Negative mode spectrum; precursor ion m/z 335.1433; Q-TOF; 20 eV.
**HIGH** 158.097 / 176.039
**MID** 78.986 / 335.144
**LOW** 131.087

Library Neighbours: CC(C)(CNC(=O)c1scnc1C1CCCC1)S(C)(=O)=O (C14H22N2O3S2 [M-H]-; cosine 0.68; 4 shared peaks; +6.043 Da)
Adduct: [M-H]-
Formula: C17H24N2O3S
Groups: sulfone; urea; benzene ring
Smiles: CC(CCS(C)(=O)=O)NC(=O)N1CCC=C(c2ccccc2)C1
